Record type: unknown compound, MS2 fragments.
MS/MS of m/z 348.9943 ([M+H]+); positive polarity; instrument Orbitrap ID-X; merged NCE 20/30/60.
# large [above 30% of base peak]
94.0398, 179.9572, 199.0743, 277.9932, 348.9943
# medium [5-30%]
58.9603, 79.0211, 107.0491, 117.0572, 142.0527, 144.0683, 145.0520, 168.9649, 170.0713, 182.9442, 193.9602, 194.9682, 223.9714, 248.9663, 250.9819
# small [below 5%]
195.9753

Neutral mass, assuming [M+H]+: 348.9943 - 1.0073 = 347.9870 Da.
Allowing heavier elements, C13H9BrN4O3 fits at +3.5 ppm (RDBE 11).
Which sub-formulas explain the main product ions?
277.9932 C11H9BrN3O+, loss of C2HNO2
250.9819 C10H8BrN2O+, loss of C3H2N2O2
199.0743 C11H9N3O+, loss of C2HBrNO2
193.9602 C8H5BrN+, loss of C5H5N3O3
94.0398 C4H4N3+, loss of C9H6BrNO3
Likely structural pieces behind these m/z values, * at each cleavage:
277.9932 *CN(*)N=Cc1ncc(-c2ccc(Br)cc2)o1
250.9819 *N=Cc1ncc(-c2ccc(Br)cc2)o1
Taken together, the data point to Azumolene (C13H9BrN4O3; O=C1CN(N=Cc2ncc(-c3ccc(Br)cc3)o2)C(=O)N1).
